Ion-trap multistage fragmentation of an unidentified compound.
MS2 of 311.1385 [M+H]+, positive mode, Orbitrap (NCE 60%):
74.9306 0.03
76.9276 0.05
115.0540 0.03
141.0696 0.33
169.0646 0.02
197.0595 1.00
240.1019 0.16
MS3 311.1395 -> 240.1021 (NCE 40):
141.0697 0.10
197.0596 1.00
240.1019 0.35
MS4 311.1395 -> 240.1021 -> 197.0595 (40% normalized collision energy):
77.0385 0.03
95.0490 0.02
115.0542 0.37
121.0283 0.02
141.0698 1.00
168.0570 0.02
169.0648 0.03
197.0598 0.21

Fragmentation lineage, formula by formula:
C18H19N2O3+ -(C3H5NO)-> C15H14NO2+ -(C2H5N)-> C13H9O2+
Chemical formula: C18H18N2O3. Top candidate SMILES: CC1C(=O)NCCN1C(=O)c1ccc(Oc2ccccc2)cc1.
